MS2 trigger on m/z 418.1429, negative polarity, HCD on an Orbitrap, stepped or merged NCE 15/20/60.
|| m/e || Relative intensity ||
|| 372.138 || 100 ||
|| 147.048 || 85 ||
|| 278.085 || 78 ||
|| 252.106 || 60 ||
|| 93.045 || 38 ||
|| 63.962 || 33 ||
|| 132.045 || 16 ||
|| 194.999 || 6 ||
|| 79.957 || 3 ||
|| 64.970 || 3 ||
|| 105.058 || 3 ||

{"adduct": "[M+HCOO]-", "precursor_ion": "C20H24N3O5S-", "neutral_losses": "CH2O2 (formic acid from the adduct) to 372.138", "formula": "C19H23N3O3S", "rdbe": "10", "smiles": "O=C(Nc1cccnc1)Nc1cccc(CS(=O)(=O)C2CCCCC2)c1"}
